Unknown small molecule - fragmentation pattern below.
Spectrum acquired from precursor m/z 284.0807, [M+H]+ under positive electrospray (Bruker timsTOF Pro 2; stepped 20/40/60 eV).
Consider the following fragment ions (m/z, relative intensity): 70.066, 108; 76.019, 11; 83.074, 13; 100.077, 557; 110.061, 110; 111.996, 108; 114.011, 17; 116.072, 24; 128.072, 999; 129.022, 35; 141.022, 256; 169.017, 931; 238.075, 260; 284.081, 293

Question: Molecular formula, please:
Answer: C12H14ClN3O3
Question: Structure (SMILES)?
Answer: C1CCN(CC(=O)Nc2ccc(Cl)cn2)C1C(=O)O
Question: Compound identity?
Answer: 1-{[(5-chloropyridin-2-yl)carbamoyl]methyl}pyrrolidine-2-carboxylic acid
